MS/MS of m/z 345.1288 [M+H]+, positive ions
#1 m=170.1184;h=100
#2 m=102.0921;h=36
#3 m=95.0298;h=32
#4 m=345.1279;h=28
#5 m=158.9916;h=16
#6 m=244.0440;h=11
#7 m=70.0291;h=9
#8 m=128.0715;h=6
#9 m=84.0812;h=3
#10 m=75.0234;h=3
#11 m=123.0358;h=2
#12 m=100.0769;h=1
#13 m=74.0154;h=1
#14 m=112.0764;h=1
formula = C15H21FN2O4S
fragments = 244.0440 C10H11FNO3S+; 170.1184 C9H16NO2+; 158.9916 C6H4FO2S+; 102.0921 C5H12NO+; 95.0298 C6H4F+
smiles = CC1CN(C(=O)CCCNS(=O)(=O)c2ccc(F)cc2)CCO1
instrument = Bruker timsTOF Pro 2
collision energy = stepped 20/40/60 eV
ccs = 177.7
